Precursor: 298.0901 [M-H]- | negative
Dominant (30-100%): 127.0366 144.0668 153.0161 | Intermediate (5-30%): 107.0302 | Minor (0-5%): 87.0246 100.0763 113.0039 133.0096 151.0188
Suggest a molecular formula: C14H15F2NO4
What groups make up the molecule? carboxylic acid, amide, benzene ring, morpholine, aryl fluoride
Structure, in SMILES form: O=C(O)CC1CN(C(=O)Cc2cc(F)ccc2F)CCO1
Instrument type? Bruker timsTOF Pro 2
CE: 40 eV
Collision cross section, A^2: 167.5
